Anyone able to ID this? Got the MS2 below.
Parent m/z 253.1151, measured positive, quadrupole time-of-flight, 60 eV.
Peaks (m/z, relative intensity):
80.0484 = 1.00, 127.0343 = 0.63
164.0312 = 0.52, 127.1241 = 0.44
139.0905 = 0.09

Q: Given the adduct [M+H]+, what is the neutral mass? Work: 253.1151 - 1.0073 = 252.1078 Da.
Only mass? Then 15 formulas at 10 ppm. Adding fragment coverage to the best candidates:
C13H14F2N2O +1.6 ppm, 100%
C9H21N2O2PS +6.7 ppm, 100%
C6H11F3N8 +7.7 ppm, 84%
C8H17FN4O2S +8.7 ppm, 100%
Equal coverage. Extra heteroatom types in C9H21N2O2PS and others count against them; C13H14F2N2O stands (+1.6 ppm, RDBE 7).
Interpreting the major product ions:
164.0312 C9H4F2N+, loss of C4H11NO
127.0343 C7H5F2+, loss of C6H10N2O
80.0484 C5H6N+, loss of C8H9F2NO
So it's O=C(C1CCNC1)N1CCc2c(F)cc(F)cc21, which fits C13H14F2N2O.
